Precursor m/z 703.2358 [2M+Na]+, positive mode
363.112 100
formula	C19H17FN2O3
precursor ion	C38H34F2N4NaO6+
rdbe	12
instrument	Bruker timsTOF Pro 2
collision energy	40 eV
ccs	255.2
